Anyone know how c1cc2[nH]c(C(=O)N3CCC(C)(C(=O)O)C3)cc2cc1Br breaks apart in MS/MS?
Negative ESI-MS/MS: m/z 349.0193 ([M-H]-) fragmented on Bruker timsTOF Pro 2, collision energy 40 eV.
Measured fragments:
mz = 78.918; 193.961; 236.967; 305.029
Intensity = 0.36; 1.00; 0.44; 0.51
assignment = Br-; C8H5BrN-; C9H6BrN2O-; C14H14BrN2O-
Ion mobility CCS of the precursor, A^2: 172.9
